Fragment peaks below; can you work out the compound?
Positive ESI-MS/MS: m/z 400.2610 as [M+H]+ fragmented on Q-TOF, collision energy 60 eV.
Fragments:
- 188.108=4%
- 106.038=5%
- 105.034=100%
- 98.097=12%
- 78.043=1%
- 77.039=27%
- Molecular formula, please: C23H33N3O3
- Tentative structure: O=C(C1CCCN(C(=O)c2ccccc2)C1)N1CCC(CN2CCOCC2)CC1
- Known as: 4-{[1-(1-benzoylpiperidine-3-carbonyl)piperidin-4-yl]methyl}morpholine
